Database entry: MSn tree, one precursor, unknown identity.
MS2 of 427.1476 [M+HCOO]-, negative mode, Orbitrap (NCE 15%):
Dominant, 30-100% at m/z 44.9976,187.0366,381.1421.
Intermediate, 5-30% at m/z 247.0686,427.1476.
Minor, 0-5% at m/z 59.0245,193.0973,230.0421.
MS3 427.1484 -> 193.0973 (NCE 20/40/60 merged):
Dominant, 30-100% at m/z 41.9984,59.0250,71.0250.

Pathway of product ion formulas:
C20H22F3N2O5- -(C10H9F3O3)-> C10H13N2O2-
Formula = C19H21F3N2O3
Smiles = C(O)(CNC(=O)NCCc1ccc(OC)cc1)c1ccc(C(F)(F)F)cc1
